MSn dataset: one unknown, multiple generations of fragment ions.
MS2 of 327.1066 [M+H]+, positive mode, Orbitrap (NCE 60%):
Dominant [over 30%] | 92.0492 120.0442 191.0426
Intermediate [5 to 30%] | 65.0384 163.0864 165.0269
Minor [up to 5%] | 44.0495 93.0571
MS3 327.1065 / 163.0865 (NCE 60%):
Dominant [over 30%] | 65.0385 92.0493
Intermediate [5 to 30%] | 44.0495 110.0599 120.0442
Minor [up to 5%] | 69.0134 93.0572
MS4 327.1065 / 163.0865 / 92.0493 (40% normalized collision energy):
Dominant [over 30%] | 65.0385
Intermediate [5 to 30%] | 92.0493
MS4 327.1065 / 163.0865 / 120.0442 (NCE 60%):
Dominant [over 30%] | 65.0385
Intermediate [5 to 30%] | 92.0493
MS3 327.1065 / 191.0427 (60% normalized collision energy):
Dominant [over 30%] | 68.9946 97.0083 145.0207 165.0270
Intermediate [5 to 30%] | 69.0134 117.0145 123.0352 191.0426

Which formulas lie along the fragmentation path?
C14H14F3N4O2+, minus C5H3F3N2O gives C9H11N2O+, minus C3H5NO gives C6H6N+
C14H14F3N4O2+, minus C5H3F3N2O gives C9H11N2O+, minus C2H5N gives C7H6NO+
C14H14F3N4O2+, minus C7H8N2O gives C7H6F3N2O+
Based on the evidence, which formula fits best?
C14H13F3N4O2
Top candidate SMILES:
O=C(Cc1cccnc1)NCCn1nc(C(F)(F)F)ccc1=O
